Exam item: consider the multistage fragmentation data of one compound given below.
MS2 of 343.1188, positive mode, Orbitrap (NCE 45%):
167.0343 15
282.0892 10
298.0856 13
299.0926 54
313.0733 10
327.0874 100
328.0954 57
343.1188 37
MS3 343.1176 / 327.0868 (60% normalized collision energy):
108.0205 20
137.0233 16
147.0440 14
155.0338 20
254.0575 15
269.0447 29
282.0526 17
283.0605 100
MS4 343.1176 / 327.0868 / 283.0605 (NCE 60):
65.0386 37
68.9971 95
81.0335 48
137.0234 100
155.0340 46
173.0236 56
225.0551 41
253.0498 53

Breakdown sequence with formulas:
C19H19O6+, minus CH4 gives C18H15O6+, minus C2H4O gives C16H11O5+
{"adduct": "[M+H]+", "formula": "C19H18O6", "np_class": "Shikimates and Phenylpropanoids; Flavonoids", "smiles": "COc1cc(OC)c2c(=O)cc(-c3ccc(OC)c(OC)c3)oc2c1", "name": "5,7,3',4'-Tetramethoxyflavone"}
